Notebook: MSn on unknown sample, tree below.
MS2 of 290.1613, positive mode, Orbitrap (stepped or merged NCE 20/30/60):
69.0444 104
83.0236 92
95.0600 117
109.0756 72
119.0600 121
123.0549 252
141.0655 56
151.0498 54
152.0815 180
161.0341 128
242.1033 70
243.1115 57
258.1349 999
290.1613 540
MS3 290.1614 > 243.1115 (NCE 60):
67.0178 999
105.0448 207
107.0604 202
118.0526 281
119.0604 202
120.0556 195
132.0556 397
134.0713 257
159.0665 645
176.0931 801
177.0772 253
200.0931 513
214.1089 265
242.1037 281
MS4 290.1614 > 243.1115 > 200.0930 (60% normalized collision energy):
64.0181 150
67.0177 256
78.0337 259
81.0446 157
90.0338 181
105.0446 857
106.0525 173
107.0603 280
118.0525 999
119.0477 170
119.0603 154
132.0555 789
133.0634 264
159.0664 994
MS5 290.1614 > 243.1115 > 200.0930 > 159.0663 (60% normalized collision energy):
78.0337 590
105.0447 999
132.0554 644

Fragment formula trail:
C14H20N5O2+ -(C2H7O)-> C12H13N5O+
1. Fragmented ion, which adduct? [M+H]+
2. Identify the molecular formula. C14H19N5O2
3. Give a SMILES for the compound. COc1cc(C)nc(N2CC(OC)(c3ccnn3C)C2)n1
